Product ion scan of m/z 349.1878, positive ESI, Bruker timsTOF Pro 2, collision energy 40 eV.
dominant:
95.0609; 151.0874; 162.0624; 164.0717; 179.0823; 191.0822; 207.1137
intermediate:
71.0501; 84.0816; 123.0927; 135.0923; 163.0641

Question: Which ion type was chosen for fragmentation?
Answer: [M+H]+
Question: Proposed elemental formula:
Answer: C17H24N4O4
Question: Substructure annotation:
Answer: amide, methoxy, morpholine, pyrazole
Question: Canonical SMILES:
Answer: COCC1CN(C(=O)c2cc(Cn3cc(C)cn3)on2)CC(C)(C)O1
